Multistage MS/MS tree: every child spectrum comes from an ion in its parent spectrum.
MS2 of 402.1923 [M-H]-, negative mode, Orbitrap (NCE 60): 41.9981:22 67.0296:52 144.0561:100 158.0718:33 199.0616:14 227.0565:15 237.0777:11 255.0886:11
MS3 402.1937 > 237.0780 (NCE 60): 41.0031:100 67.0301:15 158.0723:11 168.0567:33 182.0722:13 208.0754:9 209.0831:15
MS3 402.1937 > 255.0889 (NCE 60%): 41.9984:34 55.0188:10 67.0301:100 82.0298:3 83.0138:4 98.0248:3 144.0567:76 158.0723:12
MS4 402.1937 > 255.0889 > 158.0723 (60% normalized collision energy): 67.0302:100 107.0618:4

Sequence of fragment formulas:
C23H24N5O2- -(C10H15NO)-> C13H9N4O-
C23H24N5O2- -(C10H13N)-> C13H11N4O2- -(C4H3NO2)-> C9H8N3-
Provide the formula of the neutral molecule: C23H25N5O2. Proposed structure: N1(c2c(C)cc(C)cc2C)CC(C(=O)NCc2ccnc(-n3ccnc3)c2)CC1=O.
